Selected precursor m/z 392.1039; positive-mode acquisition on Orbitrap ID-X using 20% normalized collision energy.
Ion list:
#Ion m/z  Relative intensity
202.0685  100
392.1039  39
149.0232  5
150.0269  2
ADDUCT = [M+H]+
NEUTRAL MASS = 391.0966
FORMULA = C19H16F3N3OS
FRAGMENTS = 202.0685 C12H12NS+
SMILES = Cc1sc(CCNC(=O)c2ccc(C(F)(F)F)nc2)nc1-c1ccccc1
